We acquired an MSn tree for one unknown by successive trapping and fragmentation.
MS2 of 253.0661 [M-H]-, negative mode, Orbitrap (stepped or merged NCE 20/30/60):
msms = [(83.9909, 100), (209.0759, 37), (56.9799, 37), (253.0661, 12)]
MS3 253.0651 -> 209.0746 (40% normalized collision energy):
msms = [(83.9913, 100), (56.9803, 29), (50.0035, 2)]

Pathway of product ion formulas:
C11H13N2O3S- -(CO2)-> C10H13N2OS-
Question: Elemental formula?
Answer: C11H14N2O3S
Question: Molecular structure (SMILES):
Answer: O=C(O)CC1CCCCN1C(=O)c1cncs1
